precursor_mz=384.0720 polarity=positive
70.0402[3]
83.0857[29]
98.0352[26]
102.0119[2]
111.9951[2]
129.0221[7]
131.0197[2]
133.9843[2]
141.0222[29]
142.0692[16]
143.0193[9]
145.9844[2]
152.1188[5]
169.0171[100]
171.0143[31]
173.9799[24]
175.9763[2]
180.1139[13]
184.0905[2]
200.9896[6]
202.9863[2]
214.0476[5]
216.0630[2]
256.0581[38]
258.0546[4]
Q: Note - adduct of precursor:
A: [M+H]+
Q: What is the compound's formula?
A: C15H18ClN5OS2
Q: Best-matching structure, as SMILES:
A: S(CC(=O)Nc1ccc(Cl)cn1)c1nnc(NC2CCCCC2)s1
Q: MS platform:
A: Bruker timsTOF Pro 2
Q: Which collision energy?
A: 40 eV
Q: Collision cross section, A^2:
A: 194.2
